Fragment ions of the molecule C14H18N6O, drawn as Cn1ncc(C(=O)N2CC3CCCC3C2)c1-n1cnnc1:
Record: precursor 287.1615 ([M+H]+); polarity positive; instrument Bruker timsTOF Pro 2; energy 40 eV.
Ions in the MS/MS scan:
95.0863	0.07 C7H11+
110.0973	0.07 C7H12N+
112.1131	0.08 C7H14N+
149.0467	1.00
151.0622	0.09
176.0576	0.05 C7H6N5O+
178.0732	0.05 C7H8N5O+
260.1514	0.17
